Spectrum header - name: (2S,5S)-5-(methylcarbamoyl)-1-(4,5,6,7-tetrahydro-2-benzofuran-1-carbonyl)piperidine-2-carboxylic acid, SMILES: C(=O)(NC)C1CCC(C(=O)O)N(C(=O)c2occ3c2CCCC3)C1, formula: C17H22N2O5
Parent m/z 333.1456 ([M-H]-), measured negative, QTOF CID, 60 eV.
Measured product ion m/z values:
93.0348; 54 / 110.0611; 4 /
119.0500; 18 / 121.0657; 100 /
123.0809; 22 / 133.0657; 2
Collision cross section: 178.9
